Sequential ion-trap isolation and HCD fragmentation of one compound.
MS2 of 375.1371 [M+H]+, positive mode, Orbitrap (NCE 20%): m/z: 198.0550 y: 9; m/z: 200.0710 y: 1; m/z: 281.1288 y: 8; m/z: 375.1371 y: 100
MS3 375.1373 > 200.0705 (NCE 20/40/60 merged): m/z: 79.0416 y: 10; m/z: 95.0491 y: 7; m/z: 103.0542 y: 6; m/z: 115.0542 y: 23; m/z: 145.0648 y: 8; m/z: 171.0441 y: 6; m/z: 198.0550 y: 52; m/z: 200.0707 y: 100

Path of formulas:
C19H23N2O4S+ -(C7H13NO2S)-> C12H10NO2+
Formula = C19H22N2O4S
Smiles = CCS(=O)(=O)C1CCN(C(=O)c2cnccc2Oc2ccccc2)CC1
